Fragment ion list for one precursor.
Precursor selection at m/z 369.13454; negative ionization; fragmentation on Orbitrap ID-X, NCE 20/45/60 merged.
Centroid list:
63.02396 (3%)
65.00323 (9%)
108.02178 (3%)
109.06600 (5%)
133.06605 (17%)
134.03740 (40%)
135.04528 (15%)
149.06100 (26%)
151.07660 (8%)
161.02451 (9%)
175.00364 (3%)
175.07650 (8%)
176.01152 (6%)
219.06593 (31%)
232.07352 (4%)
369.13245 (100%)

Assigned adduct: [M-H]-. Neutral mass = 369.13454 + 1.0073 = 370.1418 Da.
5 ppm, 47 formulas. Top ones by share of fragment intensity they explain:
C21H22O6 +0.5 ppm, 98%
C19H24F2O3S +1.1 ppm, 100%
C16H23ClN4O4 +2.8 ppm, 100%
C15H23N4O5P +3.3 ppm, 100%
C13H25F2N4O2PS +3.9 ppm, 100%
Fragment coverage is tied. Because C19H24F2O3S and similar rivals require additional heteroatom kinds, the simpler C21H22O6 is chosen (+0.5 ppm; RDBE 11).
Sub-formulas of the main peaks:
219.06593 C12H11O4-, loss of C9H10O2
149.06100 C9H9O2-, loss of C12H12O4
135.04528 C8H7O2-, loss of C13H14O4
134.03740 C8H6O2-, loss of C13H15O4
133.06605 C9H9O-, loss of C12H12O5
Annotation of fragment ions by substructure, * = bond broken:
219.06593 *Oc1cc(O)c(CC=C(C)C)c(O)c1C(*)=O
149.06100 *CC(*)c1ccc(O)c(OC)c1
135.04528 *C(*)c1ccc(O)c(OC)c1
134.03740 *C(*)c1ccc(O)c(OC)c1
Which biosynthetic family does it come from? Shikimates and Phenylpropanoids / Flavonoids / Flavanones
The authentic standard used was 5,7-dihydroxy-2-(4-hydroxy-3-methoxyphenyl)-6-(3-methylbut-2-enyl)-2,3-dihydrochromen-4-one, C21H22O6, SMILES COc1cc(C2CC(=O)c3c(cc(O)c(CC=C(C)C)c3O)O2)ccc1O.
